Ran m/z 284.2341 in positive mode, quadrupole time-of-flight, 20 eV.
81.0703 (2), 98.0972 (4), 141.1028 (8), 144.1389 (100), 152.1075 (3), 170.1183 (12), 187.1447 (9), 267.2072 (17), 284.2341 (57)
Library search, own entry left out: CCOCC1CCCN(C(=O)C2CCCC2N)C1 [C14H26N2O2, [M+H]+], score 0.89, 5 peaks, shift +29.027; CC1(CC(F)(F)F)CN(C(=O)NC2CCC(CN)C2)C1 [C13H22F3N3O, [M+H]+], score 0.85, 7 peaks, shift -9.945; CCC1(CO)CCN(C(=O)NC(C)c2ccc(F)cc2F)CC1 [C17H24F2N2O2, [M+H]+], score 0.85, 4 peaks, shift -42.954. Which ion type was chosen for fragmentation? [M+H]+. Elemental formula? C15H29N3O2. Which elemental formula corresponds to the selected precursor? C15H30N3O2+. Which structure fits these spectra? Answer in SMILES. NCC1CCC(NC(=O)N2CCCC(CCO)CC2)C1.
